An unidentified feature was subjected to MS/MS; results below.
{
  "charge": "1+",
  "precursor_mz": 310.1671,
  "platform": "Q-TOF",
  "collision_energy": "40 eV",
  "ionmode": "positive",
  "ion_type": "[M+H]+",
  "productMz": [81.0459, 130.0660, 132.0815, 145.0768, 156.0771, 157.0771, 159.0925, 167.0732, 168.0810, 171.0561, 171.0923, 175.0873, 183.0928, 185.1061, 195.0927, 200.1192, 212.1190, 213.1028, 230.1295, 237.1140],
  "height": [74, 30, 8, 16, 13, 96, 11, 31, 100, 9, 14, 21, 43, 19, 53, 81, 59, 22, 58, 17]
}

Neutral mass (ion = [M+H]+): 310.1671 - 1.0073 = 309.1598 Da.
Formula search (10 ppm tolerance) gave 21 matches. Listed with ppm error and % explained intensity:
C14H20FN5O2 -0.9 ppm, 59%
C15H24N3O2P -2.6 ppm, 59%
C17H19N5O +2.8 ppm, 96%
C9H23N7O3S +4.9 ppm, 89%
C14H23N5OS -8.1 ppm, 53%
Checked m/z 159.0925 again - fits C10H11N2+ under C17H19N5O, nothing fits under C9H23N7O3S.
Consensus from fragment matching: C17H19N5O (+2.8 ppm error, RDBE 11).
Here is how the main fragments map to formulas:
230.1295 C13H16N3O+, loss of C4H4N2
212.1190 C13H14N3+, loss of C4H6N2O
200.1192 C12H14N3+, loss of C5H6N2O
195.0927 C13H11N2+, loss of C4H9N3O
183.0928 C12H11N2+, loss of C5H9N3O
168.0810 C12H10N+, loss of C5H10N4O
167.0732 C12H9N+, loss of C5H11N4O
157.0771 C10H9N2+, loss of C7H11N3O
81.0459 C4H5N2+, loss of C13H15N3O
Here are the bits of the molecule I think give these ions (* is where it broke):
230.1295 *NC1CCOC1c1ccnn1-c1ccccc1
157.0771 *C(*)c1ccnn1-c1ccccc1
81.0459 *Cc1ncc[nH]1
It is (2S,3S)-N-[(1H-imidazol-2-yl)methyl]-2-(1-phenyl-1H-pyrazol-5-yl)oxolan-3-amine, C17H19N5O; SMILES string c1ccc(-n2nccc2C2OCCC2NCc2ncc[nH]2)cc1.
